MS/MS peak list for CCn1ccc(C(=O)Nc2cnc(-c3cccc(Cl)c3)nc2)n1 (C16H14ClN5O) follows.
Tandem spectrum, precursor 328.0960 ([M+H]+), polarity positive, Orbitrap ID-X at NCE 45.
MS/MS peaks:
mz,intensity
328.0957,57
232.0273,71
207.0321,36
191.0926,23
179.0370,5
163.0613,46
146.0348,56
141.0657,90
138.0104,16
123.0552,61
122.0712,3
113.0344,2
97.0759,100
95.0238,13
69.0446,52
